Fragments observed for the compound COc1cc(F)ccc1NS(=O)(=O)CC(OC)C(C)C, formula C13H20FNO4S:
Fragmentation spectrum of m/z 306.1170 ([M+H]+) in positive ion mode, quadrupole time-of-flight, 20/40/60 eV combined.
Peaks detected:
strong (>30%): 188.0183 141.0589 126.0352
medium (5-30%): 274.0987 206.0298 154.0872 154.0678 142.0284 142.0135 139.0462 112.0584 98.0400
